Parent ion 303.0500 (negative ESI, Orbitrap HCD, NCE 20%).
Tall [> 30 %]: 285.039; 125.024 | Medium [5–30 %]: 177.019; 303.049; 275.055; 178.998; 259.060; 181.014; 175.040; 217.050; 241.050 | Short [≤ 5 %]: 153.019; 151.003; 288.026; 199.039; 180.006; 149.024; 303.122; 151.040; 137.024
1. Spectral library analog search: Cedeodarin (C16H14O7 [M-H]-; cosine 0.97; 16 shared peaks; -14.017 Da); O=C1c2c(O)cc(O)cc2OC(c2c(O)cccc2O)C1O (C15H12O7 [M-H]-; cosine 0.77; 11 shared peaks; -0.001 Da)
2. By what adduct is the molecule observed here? [M-H]-
3. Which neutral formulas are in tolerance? C12H4N10O (+1.1 ppm), C15H12O7 (-3.4 ppm), C7H14ClFN4O6 (-4.3 ppm), C19H12O2S (+4.9 ppm); 35 CHNOPSFCl formulas within 5 ppm
4. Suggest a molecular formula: C15H12O7
5. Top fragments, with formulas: 285.039 C15H9O6-, 275.055 C14H11O6-, 178.998 C8H3O5-, 177.019 C9H5O4-, 125.024 C6H5O3-
